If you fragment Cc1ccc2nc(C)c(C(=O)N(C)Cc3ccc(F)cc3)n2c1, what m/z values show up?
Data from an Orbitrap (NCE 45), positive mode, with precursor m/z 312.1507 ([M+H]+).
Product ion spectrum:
```
55.0175/27 [C3H3O+]
110.0595/40
145.0755/100 [C9H9N2+]
146.0834/27 [C9H10N2+]
159.0911/27
173.0706/50 [C10H9N2O+]
202.0972/26 [C11H12N3O+]
312.1507/90 [C18H19FN3O+]
```
